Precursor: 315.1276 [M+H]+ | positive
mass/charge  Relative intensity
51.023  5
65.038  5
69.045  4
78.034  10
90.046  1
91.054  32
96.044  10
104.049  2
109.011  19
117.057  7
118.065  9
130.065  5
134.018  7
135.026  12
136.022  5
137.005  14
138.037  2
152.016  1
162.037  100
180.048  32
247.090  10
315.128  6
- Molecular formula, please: C16H18N4OS
- SMILES: C(CNC(=O)CC(c1ccsc1)n1cccc1)n1ccnc1
- Best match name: EiM08-39310
- MS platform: Orbitrap ID-X, MSn scans merged into one pseudo-MS2
- Collision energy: merged NCE 20/30/40/60
